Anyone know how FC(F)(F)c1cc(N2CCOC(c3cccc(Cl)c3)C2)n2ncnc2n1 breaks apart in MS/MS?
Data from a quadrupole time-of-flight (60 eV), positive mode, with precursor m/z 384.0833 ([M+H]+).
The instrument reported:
203.0549,100; 183.0488,52; 202.0471,38; 230.0657,31; 162.0286,29; 204.0524,20; 90.0158,16; 176.0329,16; 142.0224,15; 134.0556,15; 184.0449,15; 149.0333,14; 189.0398,13; 161.0330,11; 163.0366,10; 95.0360,10; 133.0519,10; 137.0326,9; 116.0315,9; 156.0378,9
Collision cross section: 182.4
